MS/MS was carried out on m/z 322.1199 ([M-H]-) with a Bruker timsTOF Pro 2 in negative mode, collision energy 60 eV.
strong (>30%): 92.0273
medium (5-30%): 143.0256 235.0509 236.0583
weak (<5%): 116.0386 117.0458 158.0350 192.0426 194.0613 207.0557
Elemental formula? C18H17N3O3. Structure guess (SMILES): CCCOc1cccc(C(=O)Nc2ccc(-c3nnco3)cc2)c1.
